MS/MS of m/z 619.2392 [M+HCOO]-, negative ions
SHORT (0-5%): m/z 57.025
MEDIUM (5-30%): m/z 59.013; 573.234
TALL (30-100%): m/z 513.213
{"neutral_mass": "574.2414", "formula": "C30H38O11", "precursor_ion": "C31H39O13-", "fragments": "573.234 C30H37O11-, 513.213 C28H33O9-, 59.013 C2H3O2-", "diagnostic_ions": "59.013 = acetate or sugar cross-ring ion", "class": "Lipids and lipid-like molecules / Prenol lipids", "np_class": "Terpenoids; Triterpenoids; Limonoids", "smiles": "CC(=O)OC1CC(O)C23COC(O)C1(C)C2CC(O)C1(C)C2C(=O)CC(c4ccoc4)C2(C)C(OC(C)=O)C(=O)C13", "name": "Isochuanliansu", "reported_from": "Melia azedarach", "instrument": "Orbitrap ID-X", "collision_energy": "NCE 15"}
